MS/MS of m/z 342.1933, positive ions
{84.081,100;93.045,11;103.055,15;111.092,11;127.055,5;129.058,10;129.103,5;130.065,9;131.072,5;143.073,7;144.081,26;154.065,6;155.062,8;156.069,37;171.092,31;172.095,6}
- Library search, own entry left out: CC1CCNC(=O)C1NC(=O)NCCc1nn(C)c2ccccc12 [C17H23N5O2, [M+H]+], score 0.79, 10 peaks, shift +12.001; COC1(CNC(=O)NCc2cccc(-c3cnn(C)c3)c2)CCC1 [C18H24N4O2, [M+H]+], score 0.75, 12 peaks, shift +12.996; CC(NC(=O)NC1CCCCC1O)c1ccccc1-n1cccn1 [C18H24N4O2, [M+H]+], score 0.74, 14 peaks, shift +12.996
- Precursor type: [M+H]+
- What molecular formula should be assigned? C18H23N5O2
- Composition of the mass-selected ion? C18H24N5O2+
- For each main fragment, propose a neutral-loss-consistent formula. 171.092 C11H11N2+, 156.069 C10H8N2+, 103.055 C8H7+, 93.045 C5H5N2+, 84.081 C5H10N+
- Structure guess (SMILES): CC(NC(=O)NC1C(=O)NCCC1C)c1ccccc1-n1cccn1
- Which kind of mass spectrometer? Bruker timsTOF Pro 2
- Which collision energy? 60 eV
- Collision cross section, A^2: 181.3
